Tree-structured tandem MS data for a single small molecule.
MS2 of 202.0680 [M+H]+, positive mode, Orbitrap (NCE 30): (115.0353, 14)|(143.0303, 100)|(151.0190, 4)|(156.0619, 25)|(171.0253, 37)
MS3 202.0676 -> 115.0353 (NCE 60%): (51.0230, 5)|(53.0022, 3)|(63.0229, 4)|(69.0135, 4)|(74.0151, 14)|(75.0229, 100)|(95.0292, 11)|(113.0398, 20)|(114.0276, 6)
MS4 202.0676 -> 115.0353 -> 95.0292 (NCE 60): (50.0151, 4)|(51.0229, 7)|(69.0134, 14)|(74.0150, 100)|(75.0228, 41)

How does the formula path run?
C9H10F2NO2+ -(C3H5NO2)-> C6H5F2+ -(FH)-> C6H4F+
{"formula": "C9H9F2NO2", "smiles": "CNC(C(=O)O)c1ccc(F)cc1F", "name": "2-(2,4-difluorophenyl)-2-(methylamino)acetic acid"}
